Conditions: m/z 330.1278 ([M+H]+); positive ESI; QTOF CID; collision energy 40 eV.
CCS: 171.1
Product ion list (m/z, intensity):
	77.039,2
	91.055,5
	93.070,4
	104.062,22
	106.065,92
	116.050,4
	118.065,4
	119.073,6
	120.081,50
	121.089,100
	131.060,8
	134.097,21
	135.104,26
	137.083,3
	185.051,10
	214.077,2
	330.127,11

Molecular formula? C17H19N3O2S
Structural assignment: c1(C)ccc(S(=O)(=O)NCc2cccc(C#N)c2)cc1N(C)C
